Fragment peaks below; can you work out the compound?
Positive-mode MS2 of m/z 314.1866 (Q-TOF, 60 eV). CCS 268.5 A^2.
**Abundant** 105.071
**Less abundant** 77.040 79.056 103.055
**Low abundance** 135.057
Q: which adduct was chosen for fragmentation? [M+H]+. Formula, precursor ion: C18H24N3O2+. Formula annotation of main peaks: 105.071 C8H9+, 79.056 C6H7+, 77.040 C6H5+. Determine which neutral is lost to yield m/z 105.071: C10H15N3O2. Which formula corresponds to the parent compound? C18H23N3O2. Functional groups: amide; benzene ring; pyrazole. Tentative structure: Cc1cccc(CN(C)C(=O)c2n[nH]c3c2CC(C)OC3C)c1.
